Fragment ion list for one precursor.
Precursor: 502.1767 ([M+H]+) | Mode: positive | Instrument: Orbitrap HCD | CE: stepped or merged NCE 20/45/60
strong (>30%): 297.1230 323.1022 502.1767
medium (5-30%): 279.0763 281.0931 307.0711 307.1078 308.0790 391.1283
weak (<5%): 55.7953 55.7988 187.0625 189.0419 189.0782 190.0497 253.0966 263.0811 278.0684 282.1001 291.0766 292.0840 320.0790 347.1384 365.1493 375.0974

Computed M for [M+H]+: 502.1767 - 1.0073 = 501.1694
Elemental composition C28H24FN3O5 (-1.1 ppm, RDBE 18), picked from 187 formulas within 5 ppm.
Identify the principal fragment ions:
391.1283 C22H19N2O5+, loss of C6H6FN
323.1022 C18H15N2O4+, loss of C10H10FNO
307.0711 C17H11N2O4+, loss of C11H14FNO
297.1230 C17H17N2O3+, loss of C11H8FNO2
279.0763 C16H11N2O3+, loss of C12H14FNO2
How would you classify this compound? Ethers
Thus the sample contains Cabozantinib (C28H24FN3O5), drawn as COc1cc2nccc(Oc3ccc(NC(=O)C4(C(=O)Nc5ccc(F)cc5)CC4)cc3)c2cc1OC.
